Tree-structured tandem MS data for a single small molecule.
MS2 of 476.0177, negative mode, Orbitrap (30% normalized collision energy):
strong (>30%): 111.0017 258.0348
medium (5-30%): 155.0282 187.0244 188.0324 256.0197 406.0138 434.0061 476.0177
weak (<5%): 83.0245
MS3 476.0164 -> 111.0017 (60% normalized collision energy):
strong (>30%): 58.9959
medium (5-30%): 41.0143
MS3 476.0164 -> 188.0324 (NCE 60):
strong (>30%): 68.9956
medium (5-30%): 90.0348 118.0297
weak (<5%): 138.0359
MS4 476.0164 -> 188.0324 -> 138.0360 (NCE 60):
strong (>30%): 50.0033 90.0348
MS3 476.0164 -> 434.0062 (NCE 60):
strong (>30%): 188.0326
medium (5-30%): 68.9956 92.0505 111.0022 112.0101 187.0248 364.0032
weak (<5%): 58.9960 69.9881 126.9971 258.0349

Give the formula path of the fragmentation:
C15H12F6N3O4S2- -(C11H9F6NO4S)-> C4H3N2S-
C15H12F6N3O4S2- -(C2H2O)-> C13H10F6N3O3S2-
Question: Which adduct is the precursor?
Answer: [M-H]-
Question: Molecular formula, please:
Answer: C15H13F6N3O4S2
Question: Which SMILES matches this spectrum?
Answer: CC(=O)Nc1nc(C)c(S(=O)(=O)Nc2ccc(C(O)(C(F)(F)F)C(F)(F)F)cc2)s1
